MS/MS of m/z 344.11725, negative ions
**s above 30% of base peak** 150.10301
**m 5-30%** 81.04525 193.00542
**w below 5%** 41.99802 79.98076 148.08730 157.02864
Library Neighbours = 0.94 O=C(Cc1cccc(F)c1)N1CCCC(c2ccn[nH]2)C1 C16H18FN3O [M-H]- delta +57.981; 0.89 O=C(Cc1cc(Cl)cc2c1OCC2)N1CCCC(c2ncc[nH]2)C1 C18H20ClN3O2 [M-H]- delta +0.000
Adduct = [M-H]-
Neutral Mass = 345.1244
Formula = C18H20ClN3O2
Fragments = 193.00542 C10H6ClO2-, 150.10301 C8H12N3-, 148.08730 C8H10N3-, 81.04525 C4H5N2-
Smiles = O=C(Cc1cc(Cl)cc2c1OCC2)N1CCCC(c2ccn[nH]2)C1
Instrument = Orbitrap ID-X
Collision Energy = NCE 60%
